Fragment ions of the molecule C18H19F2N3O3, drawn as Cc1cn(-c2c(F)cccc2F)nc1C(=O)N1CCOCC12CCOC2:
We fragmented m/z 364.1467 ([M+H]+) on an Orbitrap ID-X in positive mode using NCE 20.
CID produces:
# abundant, 30-100%
83.0492 [C5H7O+], 239.0629, 364.1465 [C18H20F2N3O3+]
# less abundant, 5-30%
221.0531 [C11H7F2N2O+], 264.0946 [C13H12F2N3O+], 282.1058 [C13H14F2N3O2+]
# low abundance, 0-5%
126.0917 [C7H12NO+]
